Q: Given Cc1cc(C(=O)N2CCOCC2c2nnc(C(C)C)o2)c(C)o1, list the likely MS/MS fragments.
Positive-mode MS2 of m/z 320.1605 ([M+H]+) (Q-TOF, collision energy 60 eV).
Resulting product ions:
abundant (over 30%): 123.044 [C7H7O2+]
less abundant (5 to 30%): 81.034 [C5H5O+] / 95.049 [C6H7O+]
Collision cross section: 176.3
